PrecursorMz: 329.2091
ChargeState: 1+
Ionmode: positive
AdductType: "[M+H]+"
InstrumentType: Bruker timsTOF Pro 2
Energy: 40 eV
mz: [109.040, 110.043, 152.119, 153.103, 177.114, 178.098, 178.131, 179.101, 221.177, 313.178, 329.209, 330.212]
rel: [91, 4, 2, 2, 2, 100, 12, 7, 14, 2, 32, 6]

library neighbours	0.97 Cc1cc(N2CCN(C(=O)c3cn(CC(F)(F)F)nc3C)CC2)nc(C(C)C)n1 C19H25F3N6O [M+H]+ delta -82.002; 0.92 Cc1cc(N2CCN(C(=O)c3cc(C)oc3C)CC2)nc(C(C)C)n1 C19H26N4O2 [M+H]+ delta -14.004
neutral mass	328.2012
formula	C17H24N6O
smiles	C1CN(C(=O)c2cnn(C)c2)CCN1c1cc(C)nc(C(C)C)n1
